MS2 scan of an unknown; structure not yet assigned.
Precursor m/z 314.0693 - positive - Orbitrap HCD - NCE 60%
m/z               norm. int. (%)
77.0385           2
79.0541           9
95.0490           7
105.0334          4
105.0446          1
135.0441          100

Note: [M+H]+ assumed; M = 314.0693 - 1.0073 = 313.0620 Da.
Mass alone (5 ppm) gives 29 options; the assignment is C16H12ClN3O2, error +0.7 ppm, RDBE 12.
Fragments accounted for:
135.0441 C8H7O2+, loss of C8H6ClN3; methylenedioxybenzyl or methoxybenzoyl
105.0334 C7H5O+, loss of C9H8ClN3O
95.0490 C6H7O+, loss of C10H6ClN3O
79.0541 C6H7+, loss of C10H6ClN3O2
Fragment-to-structure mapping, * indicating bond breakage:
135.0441 *Cc1ccc2c(c1)OCO2
Chemical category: Organoheterocyclic compounds > Diazanaphthalenes > Benzodiazines
Spectrum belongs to MBCQ (C16H12ClN3O2); structure given as c1cc2ncnc(NCc3ccc4c(c3)OCO4)c2cc1Cl.
